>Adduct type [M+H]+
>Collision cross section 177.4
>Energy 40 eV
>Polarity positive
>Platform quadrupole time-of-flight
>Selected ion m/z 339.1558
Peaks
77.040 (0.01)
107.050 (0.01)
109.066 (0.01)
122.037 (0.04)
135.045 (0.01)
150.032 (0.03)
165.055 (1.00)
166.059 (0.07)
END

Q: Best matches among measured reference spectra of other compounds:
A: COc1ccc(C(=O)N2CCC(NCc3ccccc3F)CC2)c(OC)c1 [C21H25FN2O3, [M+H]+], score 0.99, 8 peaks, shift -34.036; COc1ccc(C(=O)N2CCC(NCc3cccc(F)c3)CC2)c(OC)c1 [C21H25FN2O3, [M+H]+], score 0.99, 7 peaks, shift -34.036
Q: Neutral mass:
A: 338.1478
Q: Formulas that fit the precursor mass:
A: C16H22N2O6 (+2.2 ppm), C11H23ClN6O4 (+4.7 ppm), C14H19FN6O3 (-5.2 ppm); 51 CHNOPSFCl formulas within 10 ppm
Q: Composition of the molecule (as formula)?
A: C16H22N2O6
Q: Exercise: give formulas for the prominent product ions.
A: 165.055 C9H9O3+, 122.037 C7H6O2+
Q: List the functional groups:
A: carboxylic acid; amide; alcohol; methoxy; tertiary amine; benzene ring; pyrrolidine
Q: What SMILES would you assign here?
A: C(=O)(O)CN(C)C1CN(C(=O)c2ccc(OC)cc2OC)CC1O
Q: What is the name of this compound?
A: 2-{[(4R)-1-(2,4-dimethoxybenzoyl)-4-hydroxypyrrolidin-3-yl](methyl)amino}acetic acid
